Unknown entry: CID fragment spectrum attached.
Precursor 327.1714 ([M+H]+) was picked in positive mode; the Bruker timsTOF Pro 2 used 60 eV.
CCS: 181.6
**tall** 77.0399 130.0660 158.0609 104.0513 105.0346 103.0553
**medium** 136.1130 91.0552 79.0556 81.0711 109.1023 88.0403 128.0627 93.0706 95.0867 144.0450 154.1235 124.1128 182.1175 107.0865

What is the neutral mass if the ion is [M+H]+? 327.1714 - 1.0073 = 326.1641 Da.
39 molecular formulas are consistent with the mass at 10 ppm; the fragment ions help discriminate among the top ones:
C19H22N2O3 +3.3 ppm, 100%
C13H23N6O2P +6.5 ppm, 100%
C12H19FN8O2 +8.0 ppm, 100%
Candidate C19H22N2O3 preferred (+3.3 ppm, RDBE 10); candidates such as C13H23N6O2P achieve the same coverage only with more heteroatom kinds.
Product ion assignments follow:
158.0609 C10H8NO+, loss of C9H15NO2
136.1130 C9H14N+, loss of C10H9NO3
130.0660 C9H8N+, loss of C10H15NO3
105.0346 C7H5O+, loss of C12H18N2O2
103.0553 C8H7+, loss of C11H16N2O3
91.0552 C7H7+, loss of C12H16N2O3
77.0399 C6H5+, loss of C13H18N2O3; phenyl
Fragment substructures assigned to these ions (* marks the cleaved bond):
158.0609 *Cc1cc(-c2ccccc2)no1
136.1130 *CN1C(*)CC2CCCCC21
77.0399 *c1ccccc1
Note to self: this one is O=C(O)C1CC2CCCCC2N1Cc1cc(-c2ccccc2)no1, C19H22N2O3.
